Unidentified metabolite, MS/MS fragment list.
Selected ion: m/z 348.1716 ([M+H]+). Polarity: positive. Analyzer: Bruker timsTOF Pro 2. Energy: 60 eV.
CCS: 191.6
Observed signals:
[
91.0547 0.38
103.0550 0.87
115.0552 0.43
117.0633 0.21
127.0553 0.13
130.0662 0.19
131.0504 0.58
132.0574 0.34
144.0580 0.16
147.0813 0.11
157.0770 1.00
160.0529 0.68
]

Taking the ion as [M+H]+, the neutral mass is 348.1716 - 1.0073 = 347.1643 Da.
Against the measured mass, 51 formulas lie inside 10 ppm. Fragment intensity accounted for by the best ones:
C18H22FN3O3 -0.6 ppm, 96%
C21H21N3O2 +2.7 ppm, 96%
C18H25N3O2S -7.0 ppm, 96%
Rather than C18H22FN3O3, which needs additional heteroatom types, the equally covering C21H21N3O2 is selected (+2.7 ppm, RDBE 13).
Annotated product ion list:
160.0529 C8H6N3O+, loss of C13H16O
157.0770 C10H9N2+, loss of C11H13NO2
131.0504 C9H7O+, loss of C12H15N3O
115.0552 C9H7+, loss of C12H15N3O2
103.0550 C8H7+, loss of C13H15N3O2
Substructure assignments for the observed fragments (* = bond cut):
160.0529 *c1cnc(CNC(=O)C2CC2*)[nH]1
157.0770 *Cc1ncc(-c2ccccc2)[nH]1
131.0504 *Oc1ccccc1C1CC1*
115.0552 *c1ccccc1C1CC1*
Identity: 2-(2-methoxyphenyl)-N-[(5-phenyl-1H-imidazol-2-yl)methyl]cyclopropane-1-carboxamide, C21H21N3O2, structure COc1ccccc1C1CC1C(=O)NCc1ncc(-c2ccccc2)[nH]1.
